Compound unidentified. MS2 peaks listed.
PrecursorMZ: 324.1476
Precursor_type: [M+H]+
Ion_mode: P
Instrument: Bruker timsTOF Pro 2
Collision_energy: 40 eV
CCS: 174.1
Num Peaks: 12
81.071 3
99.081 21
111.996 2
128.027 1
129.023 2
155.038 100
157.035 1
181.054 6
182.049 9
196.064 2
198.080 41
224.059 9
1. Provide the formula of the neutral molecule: C16H22ClN3O2
2. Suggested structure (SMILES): C1(C(=O)N2CCN(c3ncccc3Cl)CC2)CCCOC1C
3. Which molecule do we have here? 1-(3-chloropyridin-2-yl)-4-(2-methyloxane-3-carbonyl)piperazine
